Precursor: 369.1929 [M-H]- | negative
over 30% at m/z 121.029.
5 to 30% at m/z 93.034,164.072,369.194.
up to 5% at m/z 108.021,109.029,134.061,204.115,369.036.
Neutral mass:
370.2005
Predicted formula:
C20H26N4O3
Molecular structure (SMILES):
Cn1cc(NC(=O)N2CCOc3cc(O)ccc3C2)c(C2CCCCC2)n1
Instrument:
Bruker timsTOF Pro 2
Which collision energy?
stepped 20/40/60 eV
CCS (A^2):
217.3
